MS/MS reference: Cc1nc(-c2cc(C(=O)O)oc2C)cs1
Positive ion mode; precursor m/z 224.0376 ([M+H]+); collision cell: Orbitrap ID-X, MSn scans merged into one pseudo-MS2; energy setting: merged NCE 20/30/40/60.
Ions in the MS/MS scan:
44.9793=7 | 65.0385=14 "C5H5+" | 67.0541=14 "C5H7+" | 70.9949=7 | 95.0490=10 | 109.0106=18 | 111.0262=26 | 137.0056=6 | 137.0294=8 "C7H7NS+" | 150.0372=42 "C8H8NS+" | 151.0450=45 "C8H9NS+" | 152.0528=51 "C8H10NS+" | 178.0322=34 "C9H8NOS+" | 180.0478=76 "C9H10NOS+" | 182.0271=6 "C8H8NO2S+" | 224.0378=100 "C10H10NO3S+"
